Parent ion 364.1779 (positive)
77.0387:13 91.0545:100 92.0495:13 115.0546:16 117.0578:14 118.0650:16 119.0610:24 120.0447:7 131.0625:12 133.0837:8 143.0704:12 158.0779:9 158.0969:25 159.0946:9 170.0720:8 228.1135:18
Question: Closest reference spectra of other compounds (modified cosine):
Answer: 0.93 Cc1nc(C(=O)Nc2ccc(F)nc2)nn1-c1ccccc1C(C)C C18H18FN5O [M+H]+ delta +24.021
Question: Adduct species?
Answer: [M+H]+
Question: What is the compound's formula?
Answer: C20H21N5O2
Question: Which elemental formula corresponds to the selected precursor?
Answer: C20H22N5O2+
Question: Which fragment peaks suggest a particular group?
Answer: 91.0545 = benzyl/tropylium, 77.0387 = phenyl
Question: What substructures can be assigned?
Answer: amide, benzene ring
Question: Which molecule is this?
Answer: N-(4-carbamoylphenyl)-5-methyl-1-[2-(propan-2-yl)phenyl]-1H-1,2,4-triazole-3-carboxamide
Question: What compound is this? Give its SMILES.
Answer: Cc1nc(C(=O)Nc2ccc(C(N)=O)cc2)nn1-c1ccccc1C(C)C
Question: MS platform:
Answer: Bruker timsTOF Pro 2
Question: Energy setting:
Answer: 60 eV
Question: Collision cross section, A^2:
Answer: 199.5
